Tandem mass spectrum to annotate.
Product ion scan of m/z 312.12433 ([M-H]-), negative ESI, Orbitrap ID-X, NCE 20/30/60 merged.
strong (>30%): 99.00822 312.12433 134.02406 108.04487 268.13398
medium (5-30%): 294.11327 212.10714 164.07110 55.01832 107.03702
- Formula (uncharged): C18H19NO4
- Write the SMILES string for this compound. COc1cccc(NC(=O)C2C(C(=O)O)C3C=CC2C32CC2)c1
